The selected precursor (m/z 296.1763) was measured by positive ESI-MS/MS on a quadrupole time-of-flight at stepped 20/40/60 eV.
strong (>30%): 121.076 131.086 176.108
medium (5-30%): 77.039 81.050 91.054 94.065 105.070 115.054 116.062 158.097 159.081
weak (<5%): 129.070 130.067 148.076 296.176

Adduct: [M+H]+
Candidate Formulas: C18H21N3O (+1.9 ppm), C15H22FN3O2 (-2.0 ppm), C12H23F2N3O3 (-5.8 ppm), C15H25N3OS (-9.5 ppm), C11H26N3O4P (+9.9 ppm); 16 CHNOPSFCl formulas within 10 ppm
Formula: C18H21N3O
Fragments: 176.108 C11H14NO+, 131.086 C10H11+, 121.076 C7H9N2+
Groups: amide; benzene ring; pyrazole
Smiles: c1(C(=O)NC2CCCc3cn[nH]c32)cc(C)ccc1C1CC1
Name: 2-cyclopropyl-5-methyl-N-(4,5,6,7-tetrahydro-1H-indazol-7-yl)benzamide
